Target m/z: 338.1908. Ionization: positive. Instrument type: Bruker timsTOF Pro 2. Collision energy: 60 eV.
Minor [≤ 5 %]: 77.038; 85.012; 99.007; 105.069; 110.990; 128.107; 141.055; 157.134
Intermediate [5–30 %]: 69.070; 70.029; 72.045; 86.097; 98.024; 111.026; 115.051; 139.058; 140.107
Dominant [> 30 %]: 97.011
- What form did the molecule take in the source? [M+H]+
- Neutral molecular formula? C17H27N3O2S
- Predicted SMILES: CC(C)(CNC(=O)NCCC(=O)NC1CCCC1)c1cccs1
